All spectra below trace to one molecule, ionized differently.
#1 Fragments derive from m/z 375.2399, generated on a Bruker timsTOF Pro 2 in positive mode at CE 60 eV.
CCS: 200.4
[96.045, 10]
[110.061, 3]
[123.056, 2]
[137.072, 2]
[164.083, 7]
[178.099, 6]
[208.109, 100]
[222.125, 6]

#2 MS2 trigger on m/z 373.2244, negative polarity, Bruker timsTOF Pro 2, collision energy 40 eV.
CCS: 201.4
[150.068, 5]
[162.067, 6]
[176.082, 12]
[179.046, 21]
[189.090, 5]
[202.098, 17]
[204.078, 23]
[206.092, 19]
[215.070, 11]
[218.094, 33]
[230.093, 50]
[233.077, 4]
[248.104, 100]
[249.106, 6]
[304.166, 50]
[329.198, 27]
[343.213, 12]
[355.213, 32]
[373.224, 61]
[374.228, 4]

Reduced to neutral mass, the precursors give 374.2326 from 375.2399 as [M+H]+; 374.2317 from 373.2244 as [M-H]-.
{"formula": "C20H30N4O3", "fragments": "from the [M+H]+ precursor, 222.125 C11H16N3O2+; 208.109 C10H14N3O2+; 178.099 C9H12N3O+; 164.083 C8H10N3O+; 96.045 C5H6NO+", "smiles": "Cc1nc(N2CCOCC2)[nH]c(=O)c1CCC(=O)N(C1CC1)C(C)C1CC1"}
